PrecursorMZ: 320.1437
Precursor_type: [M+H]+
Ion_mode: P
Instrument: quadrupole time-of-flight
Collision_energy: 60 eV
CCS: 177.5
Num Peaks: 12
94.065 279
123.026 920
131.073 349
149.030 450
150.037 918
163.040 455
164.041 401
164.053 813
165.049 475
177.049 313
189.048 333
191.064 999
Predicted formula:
C16H21N3O2S
Identify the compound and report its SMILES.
C1C(C)N(c2nc3cccc(C)c3s2)CCN1CCC(=O)O
